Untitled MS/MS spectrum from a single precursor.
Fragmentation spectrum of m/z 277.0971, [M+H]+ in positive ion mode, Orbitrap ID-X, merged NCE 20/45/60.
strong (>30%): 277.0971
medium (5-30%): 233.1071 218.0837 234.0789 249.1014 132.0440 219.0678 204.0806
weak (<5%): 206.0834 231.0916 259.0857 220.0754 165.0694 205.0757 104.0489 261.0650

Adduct [M+H]+ -> M = 277.0971 - 1.0073 = 276.0898 Da
Considering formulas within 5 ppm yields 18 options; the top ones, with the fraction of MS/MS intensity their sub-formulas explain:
C17H12N2O2 -0.2 ppm, 100%
C8H14FN6O2P -0.6 ppm, 100%
C7H10F2N8O2 +1.3 ppm, 100%
C9H16N4O4S +2.2 ppm, 95%
Equal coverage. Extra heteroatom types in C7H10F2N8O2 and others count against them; C17H12N2O2 stands (-0.2 ppm, RDBE 13).
Candidate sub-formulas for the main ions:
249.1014 C16H13N2O+, loss of carbon monoxide (CO)
234.0789 C15H10N2O+, loss of C2H3O
233.1071 C16H13N2+, loss of CO2
218.0837 C15H10N2+, loss of C2H3O2
132.0440 C8H6NO+, loss of C9H7NO
Class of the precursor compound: Organoheterocyclic compounds > Indoles and derivatives > N-alkylindoles
The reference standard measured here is Meisoindigo, C17H12N2O2, Cn1c(O)c(C2=c3ccccc3=NC2=O)c2ccccc21.
